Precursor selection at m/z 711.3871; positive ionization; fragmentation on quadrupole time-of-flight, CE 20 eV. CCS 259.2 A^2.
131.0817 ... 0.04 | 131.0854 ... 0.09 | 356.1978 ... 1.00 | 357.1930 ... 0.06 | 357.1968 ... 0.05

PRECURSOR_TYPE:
[2M+H]+
State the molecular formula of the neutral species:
C20H25N3O3
Canonical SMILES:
CC12CN(CC(=O)NC(c3ccccc3)C3CC3)CC1(C)C(=O)NC2=O
